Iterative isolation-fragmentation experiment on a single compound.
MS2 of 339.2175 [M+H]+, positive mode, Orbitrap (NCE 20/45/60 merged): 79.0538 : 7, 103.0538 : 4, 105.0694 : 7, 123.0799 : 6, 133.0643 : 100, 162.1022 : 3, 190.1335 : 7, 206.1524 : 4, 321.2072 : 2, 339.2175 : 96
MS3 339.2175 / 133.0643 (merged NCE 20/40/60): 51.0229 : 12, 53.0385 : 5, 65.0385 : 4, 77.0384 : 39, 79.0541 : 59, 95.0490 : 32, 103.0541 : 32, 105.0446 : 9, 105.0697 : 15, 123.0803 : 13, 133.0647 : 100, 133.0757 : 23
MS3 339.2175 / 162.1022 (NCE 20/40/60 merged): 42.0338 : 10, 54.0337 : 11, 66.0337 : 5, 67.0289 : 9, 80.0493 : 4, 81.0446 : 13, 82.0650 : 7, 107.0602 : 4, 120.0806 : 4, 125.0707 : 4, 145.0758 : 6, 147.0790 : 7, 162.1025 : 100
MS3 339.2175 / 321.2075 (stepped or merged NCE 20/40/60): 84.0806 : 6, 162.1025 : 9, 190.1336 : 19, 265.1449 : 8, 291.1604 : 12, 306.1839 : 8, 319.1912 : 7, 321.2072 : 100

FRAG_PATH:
C20H27N4O+, minus C11H18N4 gives C9H9O+
C20H27N4O+, minus C11H15NO gives C9H12N3+
C20H27N4O+, minus H2O gives C20H25N4+
{"formula": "C20H26N4O", "smiles": "CCc1ccc(C(=O)NCc2cc(C)nc(N3CCCCC3)n2)cc1"}
